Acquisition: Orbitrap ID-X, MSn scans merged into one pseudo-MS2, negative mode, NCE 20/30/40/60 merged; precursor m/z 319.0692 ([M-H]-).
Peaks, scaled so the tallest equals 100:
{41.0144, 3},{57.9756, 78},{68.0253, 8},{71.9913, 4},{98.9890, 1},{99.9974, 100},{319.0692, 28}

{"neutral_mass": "320.0766", "formula": "C14H16N4OS2", "smiles": "Oc1c(C(c2ccsc2)N2CCCCC2)sc2ncnn12"}
